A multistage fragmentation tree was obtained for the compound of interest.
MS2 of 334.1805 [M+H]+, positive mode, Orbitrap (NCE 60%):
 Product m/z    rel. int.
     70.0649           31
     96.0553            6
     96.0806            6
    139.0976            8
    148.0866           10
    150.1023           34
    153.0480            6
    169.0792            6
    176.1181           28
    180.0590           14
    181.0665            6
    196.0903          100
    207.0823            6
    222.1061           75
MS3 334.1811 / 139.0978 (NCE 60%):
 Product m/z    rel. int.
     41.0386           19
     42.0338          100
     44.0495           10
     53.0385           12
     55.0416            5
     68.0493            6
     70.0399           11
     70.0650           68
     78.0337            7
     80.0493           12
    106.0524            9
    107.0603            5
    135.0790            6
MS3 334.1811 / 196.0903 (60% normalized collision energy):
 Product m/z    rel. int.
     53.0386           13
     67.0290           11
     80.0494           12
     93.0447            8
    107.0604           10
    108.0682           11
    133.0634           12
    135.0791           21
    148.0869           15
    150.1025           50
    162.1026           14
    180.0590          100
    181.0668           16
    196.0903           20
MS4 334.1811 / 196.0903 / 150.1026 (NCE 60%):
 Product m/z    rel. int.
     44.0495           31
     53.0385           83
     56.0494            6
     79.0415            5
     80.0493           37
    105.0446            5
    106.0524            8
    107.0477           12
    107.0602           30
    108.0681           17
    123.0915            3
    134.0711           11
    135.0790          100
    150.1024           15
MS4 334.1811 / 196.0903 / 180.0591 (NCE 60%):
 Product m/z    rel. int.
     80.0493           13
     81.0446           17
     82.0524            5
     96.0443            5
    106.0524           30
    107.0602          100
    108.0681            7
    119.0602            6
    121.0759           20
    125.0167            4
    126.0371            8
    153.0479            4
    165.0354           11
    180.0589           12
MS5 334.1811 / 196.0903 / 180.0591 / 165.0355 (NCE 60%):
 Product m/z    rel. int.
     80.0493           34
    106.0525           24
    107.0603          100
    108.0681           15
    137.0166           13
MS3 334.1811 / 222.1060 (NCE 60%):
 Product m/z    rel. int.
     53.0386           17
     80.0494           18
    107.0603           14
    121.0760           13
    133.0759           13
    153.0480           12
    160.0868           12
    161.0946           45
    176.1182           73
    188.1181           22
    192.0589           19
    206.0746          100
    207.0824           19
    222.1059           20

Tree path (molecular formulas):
C15H24N7S+, minus C9H13N3S gives C6H11N4+
C15H24N7S+, minus C6H10N4 gives C9H14N3S+, minus CH2S gives C8H12N3+
C15H24N7S+, minus C6H10N4 gives C9H14N3S+, minus CH4 gives C8H10N3S+, minus CH3 gives C7H7N3S+
C15H24N7S+, minus C4H8N4 gives C11H16N3S+
Formula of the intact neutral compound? C15H23N7S
In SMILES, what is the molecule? CCc1cc(N2CCN(CCn3nccn3)CC2)nc(SC)n1
